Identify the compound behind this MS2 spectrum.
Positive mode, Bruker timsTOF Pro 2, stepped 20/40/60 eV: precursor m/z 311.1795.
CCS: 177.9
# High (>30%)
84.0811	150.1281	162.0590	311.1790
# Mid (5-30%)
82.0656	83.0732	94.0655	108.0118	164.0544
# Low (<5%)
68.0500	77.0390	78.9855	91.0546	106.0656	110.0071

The [M+H]+ assignment implies a neutral mass of 311.1795 - 1.0073 = 310.1722 Da.
24 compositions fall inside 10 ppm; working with C16H26N2O2S (+2.3 ppm; RDBE 5).
Peak-by-peak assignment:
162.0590 C6H12NO2S+, loss of C10H15N
150.1281 C10H16N+, loss of C6H11NO2S
108.0118 C2H6NO2S+, loss of C14H21N
94.0655 C6H8N+, loss of C10H19NO2S
91.0546 C7H7+, loss of C9H20N2O2S; benzyl/tropylium
84.0811 C5H10N+, loss of C11H17NO2S; tetrahydropyridinium (piperidine type)
83.0732 C5H9N+, loss of C11H18NO2S
82.0656 C5H8N+, loss of C11H19NO2S
In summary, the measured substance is CCCCc1ccc(NC2CCN(S(C)(=O)=O)CC2)cc1, of composition C16H26N2O2S.
